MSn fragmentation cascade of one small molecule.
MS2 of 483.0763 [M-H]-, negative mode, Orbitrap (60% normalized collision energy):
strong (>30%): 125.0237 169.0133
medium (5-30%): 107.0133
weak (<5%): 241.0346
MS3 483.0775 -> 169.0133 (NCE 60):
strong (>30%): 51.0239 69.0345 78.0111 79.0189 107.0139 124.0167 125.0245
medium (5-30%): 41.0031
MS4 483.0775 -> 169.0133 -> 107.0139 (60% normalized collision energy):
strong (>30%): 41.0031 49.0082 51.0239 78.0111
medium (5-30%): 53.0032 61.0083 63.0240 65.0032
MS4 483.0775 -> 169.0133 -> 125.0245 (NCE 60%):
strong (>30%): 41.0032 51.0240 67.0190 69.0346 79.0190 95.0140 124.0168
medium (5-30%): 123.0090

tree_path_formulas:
C20H19O14- -(C13H14O9)-> C7H5O5- -(CH2O3)-> C6H3O2-
C20H19O14- -(C13H14O9)-> C7H5O5- -(CO2)-> C6H5O3-
Formula: C20H20O14
Smiles: O=C(OCC1OC(O)C(O)(COC(=O)c2cc(O)c(O)c(O)c2)C1O)c1cc(O)c(O)c(O)c1
Name: Hamamelitannin
